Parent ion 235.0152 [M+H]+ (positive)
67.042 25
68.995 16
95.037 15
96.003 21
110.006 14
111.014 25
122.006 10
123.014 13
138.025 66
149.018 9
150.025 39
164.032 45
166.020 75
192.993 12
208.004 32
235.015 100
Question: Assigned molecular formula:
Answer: C8H5F3N2OS
Question: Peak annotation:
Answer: 166.020 C7H6N2OS+, 150.025 C7H6N2S+, 138.025 C6H6N2S+, 123.014 C6H5NS+, 68.995 CF3+
Question: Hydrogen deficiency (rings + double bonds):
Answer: 6
Question: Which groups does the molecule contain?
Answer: benzene ring, thiazole, trifluoromethyl
Question: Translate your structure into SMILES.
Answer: Nc1nc2ccc(OC(F)(F)F)cc2s1
Question: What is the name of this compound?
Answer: riluzole
Question: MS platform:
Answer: Orbitrap ID-X, MSn scans merged into one pseudo-MS2
Question: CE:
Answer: NCE 20/40/60 merged
